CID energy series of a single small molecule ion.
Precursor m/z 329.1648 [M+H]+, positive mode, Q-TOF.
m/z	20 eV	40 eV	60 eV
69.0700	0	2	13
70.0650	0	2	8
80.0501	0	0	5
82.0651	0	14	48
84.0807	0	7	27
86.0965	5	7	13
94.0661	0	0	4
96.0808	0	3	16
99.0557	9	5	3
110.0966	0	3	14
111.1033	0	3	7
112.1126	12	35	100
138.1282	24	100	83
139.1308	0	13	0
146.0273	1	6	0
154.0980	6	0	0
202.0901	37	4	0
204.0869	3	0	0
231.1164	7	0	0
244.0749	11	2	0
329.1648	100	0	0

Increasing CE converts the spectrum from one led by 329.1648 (C14H25N4O3S+) to one led by 112.1126 (C7H14N+).
1. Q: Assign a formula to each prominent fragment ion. 244.0749 C9H14N3O3S+, 202.0901 C9H16NO2S+, 138.1282 C9H16N+, 112.1126 C7H14N+, 110.0966 C7H12N+, 96.0808 C6H10N+, 86.0965 C5H12N+, 84.0807 C5H10N+
2. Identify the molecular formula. C14H24N4O3S
3. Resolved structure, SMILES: CCc1noc(CNC2CS(=O)(=O)CC2N2CCCCC2)n1
